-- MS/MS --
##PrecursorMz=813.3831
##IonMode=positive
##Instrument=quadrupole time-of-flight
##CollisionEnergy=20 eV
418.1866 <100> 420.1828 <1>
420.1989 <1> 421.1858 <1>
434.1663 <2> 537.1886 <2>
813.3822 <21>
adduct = [2M+Na]+
neutral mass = 395.1957
formula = C21H25N5O3
precursor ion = C42H50N10NaO6+
